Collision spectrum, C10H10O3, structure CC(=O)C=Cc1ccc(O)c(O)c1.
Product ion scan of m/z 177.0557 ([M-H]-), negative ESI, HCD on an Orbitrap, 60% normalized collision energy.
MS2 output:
134.0375 100 C8H6O2-
133.0297 97 C8H5O2-
135.0453 82 C8H7O2-
161.0248 21 C9H5O3-
177.0563 18 C10H9O3-
107.0503 15 C7H7O-
159.0455 9 C10H7O2-
106.0425 8 C7H6O-
137.0247 7
162.0327 5 C9H6O3-
145.0299 4 C9H5O2-
176.0485 3
